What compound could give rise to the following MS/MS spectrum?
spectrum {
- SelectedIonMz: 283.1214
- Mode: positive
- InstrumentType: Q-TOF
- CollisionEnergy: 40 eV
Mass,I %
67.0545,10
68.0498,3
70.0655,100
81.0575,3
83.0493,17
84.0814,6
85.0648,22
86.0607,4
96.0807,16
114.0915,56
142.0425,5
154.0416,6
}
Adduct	[M+H]+
Formula	C14H19ClN2O2
Smiles	Cc1ccc(Cl)cc1NC(=O)CNCC1CCCO1
